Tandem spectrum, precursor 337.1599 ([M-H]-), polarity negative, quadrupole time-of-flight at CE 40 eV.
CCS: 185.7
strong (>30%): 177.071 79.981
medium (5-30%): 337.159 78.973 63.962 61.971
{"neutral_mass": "338.1664", "precursor_ion": "C17H25N2O3S-", "fragments": "177.071 C6H13N2O2S-; 79.981 H2NO2S-; 78.973 HNO2S-; 63.962 O2S-; 61.971 NOS-", "formula": "C17H26N2O3S", "smiles": "C1CC(CS(N)(=O)=O)CCN1C(=O)CCc1ccc(C)cc1C"}
